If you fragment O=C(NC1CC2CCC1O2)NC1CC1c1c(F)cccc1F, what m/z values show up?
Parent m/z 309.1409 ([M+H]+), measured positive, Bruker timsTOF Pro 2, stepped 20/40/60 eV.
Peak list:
strong (>30%): 114.0918 [C6H12NO+] 127.0359 [C7H5F2+] 170.0784 [C9H10F2N+]
medium (5-30%): 77.0388 [C6H5+] 79.0543 [C6H7+] 96.0811 [C6H10N+] 97.0651 [C6H9O+] 133.0453 [C9H6F+] 135.0484 [C8H6FN+] 153.0516 [C9H7F2+] 309.1413 [C16H19F2N2O2+]
Ion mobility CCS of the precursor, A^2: 166.3
